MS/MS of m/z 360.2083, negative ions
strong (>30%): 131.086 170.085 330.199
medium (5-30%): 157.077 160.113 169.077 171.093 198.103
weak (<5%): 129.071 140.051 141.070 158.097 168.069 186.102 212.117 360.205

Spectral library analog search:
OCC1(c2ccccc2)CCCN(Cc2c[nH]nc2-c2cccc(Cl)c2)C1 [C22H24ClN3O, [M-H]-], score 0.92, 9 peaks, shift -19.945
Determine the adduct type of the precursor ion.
[M-H]-
Monoisotopic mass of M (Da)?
361.2154
Which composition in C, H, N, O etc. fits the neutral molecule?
C23H27N3O
Fragment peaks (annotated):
330.199 C22H24N3-; 170.085 C11H10N2-; 131.086 C10H11-
Candidate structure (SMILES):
Cc1cccc(-c2[nH]ncc2CN2CCCC(CO)(c3ccccc3)C2)c1
So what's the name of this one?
(1-{[5-(3-methylphenyl)-1H-pyrazol-4-yl]methyl}-3-phenylpiperidin-3-yl)methanol
Which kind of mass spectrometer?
Bruker timsTOF Pro 2
CE:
40 eV
Collision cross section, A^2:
190.4
